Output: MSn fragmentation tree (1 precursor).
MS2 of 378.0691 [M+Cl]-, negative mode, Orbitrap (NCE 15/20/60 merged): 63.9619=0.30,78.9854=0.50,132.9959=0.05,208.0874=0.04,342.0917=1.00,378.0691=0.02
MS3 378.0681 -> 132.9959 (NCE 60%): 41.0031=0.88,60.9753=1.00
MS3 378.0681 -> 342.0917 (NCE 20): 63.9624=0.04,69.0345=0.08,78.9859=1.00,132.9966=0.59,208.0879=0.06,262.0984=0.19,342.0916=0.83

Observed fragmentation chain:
C17H17ClN3O3S- -(C13H12ClN3)-> C4H5O3S-
C17H17ClN3O3S- -(ClH)-> C17H16N3O3S-
{"formula": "C17H17N3O3S", "smiles": "c12ccccc1ncn2-c1ccc(NC(=O)CCS(C)(=O)=O)cc1"}
